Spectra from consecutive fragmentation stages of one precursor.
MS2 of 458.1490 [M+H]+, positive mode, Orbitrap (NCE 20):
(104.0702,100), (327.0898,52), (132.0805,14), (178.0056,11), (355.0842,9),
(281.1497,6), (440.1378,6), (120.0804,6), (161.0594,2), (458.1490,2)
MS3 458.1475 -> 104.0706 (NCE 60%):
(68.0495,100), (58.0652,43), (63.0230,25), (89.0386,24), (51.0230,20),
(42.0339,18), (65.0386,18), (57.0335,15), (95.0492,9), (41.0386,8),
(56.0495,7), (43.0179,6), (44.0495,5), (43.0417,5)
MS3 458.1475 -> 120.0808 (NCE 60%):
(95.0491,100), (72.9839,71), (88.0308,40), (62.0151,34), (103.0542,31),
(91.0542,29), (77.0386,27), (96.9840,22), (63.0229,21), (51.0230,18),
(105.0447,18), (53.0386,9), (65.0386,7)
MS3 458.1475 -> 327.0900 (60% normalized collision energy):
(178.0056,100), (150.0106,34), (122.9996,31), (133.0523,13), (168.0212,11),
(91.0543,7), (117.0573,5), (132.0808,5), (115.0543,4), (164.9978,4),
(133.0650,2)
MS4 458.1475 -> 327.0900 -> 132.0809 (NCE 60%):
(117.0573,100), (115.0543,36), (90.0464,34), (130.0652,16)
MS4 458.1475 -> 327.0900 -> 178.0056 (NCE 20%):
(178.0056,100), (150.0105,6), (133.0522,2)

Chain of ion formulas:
C23H25ClN3O5+ -(C19H15ClN2O3)-> C4H10NO2+
C23H25ClN3O5+ -(C15H15ClN2O5)-> C8H10N+
C23H25ClN3O5+ -(C5H9NO3)-> C18H16ClN2O2+ -(C9H6ClNO2)-> C9H10N+
C23H25ClN3O5+ -(C5H9NO3)-> C18H16ClN2O2+ -(C9H11NO)-> C9H5ClNO+
Write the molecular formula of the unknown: C23H24ClN3O5. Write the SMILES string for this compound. O=C(NC(Cc1ccccc1)C(O)C(=O)N1CC(O)C(O)C1)c1cc2cc(Cl)ccc2[nH]1. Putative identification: Ingliforib.
